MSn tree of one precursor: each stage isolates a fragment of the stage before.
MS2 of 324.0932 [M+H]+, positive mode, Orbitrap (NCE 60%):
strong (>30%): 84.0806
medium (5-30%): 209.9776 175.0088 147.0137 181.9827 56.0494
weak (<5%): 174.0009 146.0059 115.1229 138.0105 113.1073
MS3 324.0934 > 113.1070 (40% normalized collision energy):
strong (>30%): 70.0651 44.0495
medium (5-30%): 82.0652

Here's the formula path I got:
C15H19ClN3OS+ -(C9H6ClNOS)-> C6H13N2+
So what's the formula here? C15H18ClN3OS. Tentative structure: O=C(c1c[nH]cc1-c1ccc(Cl)s1)N1CCCC(NC)C1.
